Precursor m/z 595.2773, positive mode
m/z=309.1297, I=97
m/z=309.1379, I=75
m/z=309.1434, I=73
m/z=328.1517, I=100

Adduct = [2M+Na]+
Formula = C15H18N4O2
Precursor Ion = C30H36N8NaO4+
Instrument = Bruker timsTOF Pro 2
Collision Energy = 40 eV
Ccs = 239.7
